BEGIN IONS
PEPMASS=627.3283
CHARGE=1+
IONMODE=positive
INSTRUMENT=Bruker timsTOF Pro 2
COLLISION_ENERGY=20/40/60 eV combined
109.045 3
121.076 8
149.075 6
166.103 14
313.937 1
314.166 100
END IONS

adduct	[2M+H]+
neutral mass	313.1590
formula	C18H20FN3O
fragments	314.166 C18H21FN3O+, 166.103 C10H13FN+, 121.076 C7H9N2+
smiles	O=C(C1CCc2[nH]ncc2C1)N1CC(Cc2ccccc2F)C1
